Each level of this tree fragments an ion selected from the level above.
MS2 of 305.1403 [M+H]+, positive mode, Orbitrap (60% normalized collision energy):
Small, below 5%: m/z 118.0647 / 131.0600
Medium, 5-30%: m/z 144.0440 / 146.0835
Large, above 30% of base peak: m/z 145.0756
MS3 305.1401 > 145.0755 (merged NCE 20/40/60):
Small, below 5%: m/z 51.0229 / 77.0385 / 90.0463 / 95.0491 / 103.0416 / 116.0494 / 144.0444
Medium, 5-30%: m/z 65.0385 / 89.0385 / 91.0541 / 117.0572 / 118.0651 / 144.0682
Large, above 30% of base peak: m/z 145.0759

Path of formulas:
C18H17N4O+ -(C9H8N2O)-> C9H9N2+
Identify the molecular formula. C18H16N4O. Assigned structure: Cn1cnc2cc(CNC(=O)c3ccc4cc[nH]c4c3)ccc21. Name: N-[(1-METHYL-1H-1,3-BENZODIAZOL-5-YL)METHYL]-1H-INDOLE-6-CARBOXAMIDE.
